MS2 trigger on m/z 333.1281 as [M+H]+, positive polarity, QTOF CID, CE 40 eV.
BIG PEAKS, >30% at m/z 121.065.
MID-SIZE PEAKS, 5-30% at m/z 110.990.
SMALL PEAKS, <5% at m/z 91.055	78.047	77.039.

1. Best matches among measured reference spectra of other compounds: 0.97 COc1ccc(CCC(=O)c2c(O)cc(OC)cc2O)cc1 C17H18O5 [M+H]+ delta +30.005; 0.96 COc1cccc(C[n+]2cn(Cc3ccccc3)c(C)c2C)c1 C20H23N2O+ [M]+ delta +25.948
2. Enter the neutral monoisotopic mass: 332.1195
3. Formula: C17H20N2O3S
4. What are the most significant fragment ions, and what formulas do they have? 121.065 C8H9O+, 110.990 C5H3OS+
5. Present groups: amide; methoxy; benzene ring; thiophene
6. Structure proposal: COc1ccc(CNC(=O)CCCNC(=O)c2cccs2)cc1
